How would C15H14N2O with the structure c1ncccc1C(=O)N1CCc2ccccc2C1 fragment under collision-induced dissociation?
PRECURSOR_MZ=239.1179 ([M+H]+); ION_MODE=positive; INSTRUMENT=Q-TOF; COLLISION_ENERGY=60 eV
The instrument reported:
142.0657;17% C10H8N+ / 140.0501;10% C10H6N+ / 132.0810;25% C9H10N+ / 130.0652;18% C9H8N+ / 117.0576;63% C8H7N+ / 116.0496;10% C8H6N+ / 115.0544;60% C9H7+ / 108.0447;40% C6H6NO+ / 105.0700;32% C8H9+ / 103.0542;11% C8H7+ / 91.0540;12% C7H7+ / 89.0392;10% C7H5+ / 80.0493;100% C5H6N+ / 79.0417;40% C5H5N+ / 78.0336;38% C5H4N+ / 77.0382;10% C6H5+
